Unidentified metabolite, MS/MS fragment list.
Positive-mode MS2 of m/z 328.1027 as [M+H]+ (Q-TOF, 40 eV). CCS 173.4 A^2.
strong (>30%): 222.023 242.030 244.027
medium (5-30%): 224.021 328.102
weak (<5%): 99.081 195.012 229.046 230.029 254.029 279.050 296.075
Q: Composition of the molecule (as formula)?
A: C15H16ClF2N3O
Q: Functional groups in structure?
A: methoxy; benzene ring; pyrimidine; aryl chloride
Q: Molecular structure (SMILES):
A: COCC1(C)CN(c2nc(C(F)F)nc3ccc(Cl)cc23)C1
